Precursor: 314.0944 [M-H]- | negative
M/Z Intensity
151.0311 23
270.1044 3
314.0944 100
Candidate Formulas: C13H19Cl2N5 (-0.2 ppm), C13H18ClF4NO (+1.2 ppm), C18H18ClNO2 (-3.0 ppm), C11H14F5N3O2 (+3.4 ppm), C11H23ClNO5P (+4.6 ppm); 27 CHNOPSFCl formulas within 5 ppm
Formula: C18H18ClNO2
Fragments: 151.0311 C9H8Cl-
Rdbe: 10
Smiles: c1cc(C2CN(Cc3ccccc3)CC2C(=O)O)ccc1Cl
Instrument: Orbitrap ID-X
Collision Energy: 20% (normalized)
